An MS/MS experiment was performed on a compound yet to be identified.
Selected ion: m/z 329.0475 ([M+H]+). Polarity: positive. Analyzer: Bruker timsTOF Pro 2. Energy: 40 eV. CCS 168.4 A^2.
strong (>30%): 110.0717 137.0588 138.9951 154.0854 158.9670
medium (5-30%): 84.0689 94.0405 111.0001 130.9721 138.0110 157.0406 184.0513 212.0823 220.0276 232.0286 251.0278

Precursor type [M+H]+; M(neutral) = 329.0475 - 1.0073 = 328.0402 Da.
109 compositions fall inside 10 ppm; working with C12H13ClN4O3S (+1.6 ppm; RDBE 8).
Explained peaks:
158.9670 C6H4ClOS+, loss of C6H10N4O2
130.9721 C5H4ClS+, loss of C7H10N4O3
111.0001 C6H4Cl+, loss of C6H10N4O3S
110.0717 C5H8N3+, loss of C7H6ClNO3S
94.0405 C4H4N3+, loss of C8H10ClNO3S
The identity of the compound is CCn1cc(NS(=O)(=O)c2cccc(Cl)c2)c(C(N)=O)n1, formula C12H13ClN4O3S.
